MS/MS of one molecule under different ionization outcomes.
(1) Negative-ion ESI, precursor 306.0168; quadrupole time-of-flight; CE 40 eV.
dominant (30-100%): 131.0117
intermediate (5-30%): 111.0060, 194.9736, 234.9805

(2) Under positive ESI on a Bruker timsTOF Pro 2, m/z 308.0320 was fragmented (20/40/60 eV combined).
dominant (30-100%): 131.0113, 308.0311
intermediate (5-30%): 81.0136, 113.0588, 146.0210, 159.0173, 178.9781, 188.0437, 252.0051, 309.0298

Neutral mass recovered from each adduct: 307.0241 from 306.0168 as [M-H]-; 307.0247 from 308.0320 as [M+H]+.
What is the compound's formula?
C10H8F3N3O3S
Q: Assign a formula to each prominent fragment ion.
from the [M+H]+ precursor, 252.0051 C7H5F3N3O2S+, 178.9781 C6H2F3OS+, 131.0113 C6H2F3+
Structure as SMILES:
CCc1nc(NS(=O)(=O)c2cc(F)c(F)c(F)c2)no1
